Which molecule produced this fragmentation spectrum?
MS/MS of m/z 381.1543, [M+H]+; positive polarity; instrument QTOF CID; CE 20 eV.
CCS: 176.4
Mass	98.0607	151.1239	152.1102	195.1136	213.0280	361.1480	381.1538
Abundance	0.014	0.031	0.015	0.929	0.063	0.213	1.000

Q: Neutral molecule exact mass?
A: 380.1460
Q: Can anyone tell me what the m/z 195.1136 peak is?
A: C10H15N2O2+
Q: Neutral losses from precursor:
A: FH (hydrogen fluoride) to 361.1480
Q: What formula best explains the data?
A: C18H19F3N4O2
Q: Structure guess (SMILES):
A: O=C1CCCN1CC1CCN(C(=O)c2c(C(F)(F)F)nc3ccccn23)C1
